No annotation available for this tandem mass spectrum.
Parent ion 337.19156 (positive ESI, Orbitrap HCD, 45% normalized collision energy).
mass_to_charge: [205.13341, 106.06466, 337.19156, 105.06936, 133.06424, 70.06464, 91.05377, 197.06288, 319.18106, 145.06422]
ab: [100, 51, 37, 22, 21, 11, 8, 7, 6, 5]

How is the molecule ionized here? [M+H]+. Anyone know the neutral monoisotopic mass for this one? 336.1838. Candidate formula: C21H24N2O2. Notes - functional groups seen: amide, lactam, benzene ring. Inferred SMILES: Cc1cc(NC(=O)CCc2ccccc2)ccc1N1CCCCC1=O. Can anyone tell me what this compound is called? N-[3-methyl-4-(2-oxopiperidin-1-yl)phenyl]-3-phenylpropanamide.
